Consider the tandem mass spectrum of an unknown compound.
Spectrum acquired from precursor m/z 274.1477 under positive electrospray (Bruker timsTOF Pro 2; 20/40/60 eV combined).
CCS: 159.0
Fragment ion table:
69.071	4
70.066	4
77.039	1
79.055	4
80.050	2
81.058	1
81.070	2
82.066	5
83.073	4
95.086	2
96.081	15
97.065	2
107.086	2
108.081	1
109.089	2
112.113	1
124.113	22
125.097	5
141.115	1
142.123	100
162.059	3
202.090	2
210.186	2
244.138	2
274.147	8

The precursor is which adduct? [M+H]+. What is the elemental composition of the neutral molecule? C13H23NO3S. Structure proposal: O=S(=O)(CC1CCC1)N1CCCC1C1CCCO1.
